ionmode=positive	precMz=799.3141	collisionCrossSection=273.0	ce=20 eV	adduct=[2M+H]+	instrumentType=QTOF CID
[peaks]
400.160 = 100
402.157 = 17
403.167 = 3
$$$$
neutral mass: 399.1525
formula: C19H24ClF2N3O2
precursor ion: C38H49Cl2F4N6O4+
fragments: 400.160 C19H25ClF2N3O2+
rdbe: 8
